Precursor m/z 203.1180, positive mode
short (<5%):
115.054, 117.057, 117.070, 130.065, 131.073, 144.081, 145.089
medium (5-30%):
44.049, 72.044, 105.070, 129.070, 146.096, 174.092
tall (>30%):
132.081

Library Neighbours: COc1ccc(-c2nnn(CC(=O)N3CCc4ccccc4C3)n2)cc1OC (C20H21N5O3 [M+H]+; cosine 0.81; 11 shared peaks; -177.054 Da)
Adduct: [M+H]+
Neutral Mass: 202.1106
Candidate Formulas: C12H14N2O (+0.5 ppm)
Formula: C12H14N2O
Fragments: 132.081 C9H10N+, 129.070 C10H9+, 44.049 C2H6N+
Name: L-Praziquanamine
Smiles: O=C1CNCC2c3ccccc3CCN12
Instrument: Orbitrap ID-X
Collision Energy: NCE 60%
